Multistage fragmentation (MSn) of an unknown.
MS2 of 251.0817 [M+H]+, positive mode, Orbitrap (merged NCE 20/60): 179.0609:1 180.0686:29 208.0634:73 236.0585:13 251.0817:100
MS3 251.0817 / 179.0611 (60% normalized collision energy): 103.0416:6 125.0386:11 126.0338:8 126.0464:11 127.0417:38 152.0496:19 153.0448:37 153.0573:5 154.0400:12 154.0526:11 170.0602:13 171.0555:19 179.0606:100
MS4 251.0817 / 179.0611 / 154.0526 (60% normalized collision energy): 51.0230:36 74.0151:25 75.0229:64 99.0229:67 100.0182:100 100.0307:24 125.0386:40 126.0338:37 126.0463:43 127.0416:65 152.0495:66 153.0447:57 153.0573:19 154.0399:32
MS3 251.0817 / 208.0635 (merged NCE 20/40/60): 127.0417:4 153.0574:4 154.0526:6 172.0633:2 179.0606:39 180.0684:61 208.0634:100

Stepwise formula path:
C15H11N2O2+, minus C2H3O gives C13H8N2O+
Question: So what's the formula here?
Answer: C15H10N2O2
Question: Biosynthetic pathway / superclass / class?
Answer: Alkaloids / Tryptophan alkaloids / Carboline alkaloids
Question: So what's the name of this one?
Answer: 9-Methoxycanthin-6-one
Question: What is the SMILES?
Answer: COc1ccc2c3ccnc4ccc(=O)n(c2c1)c43
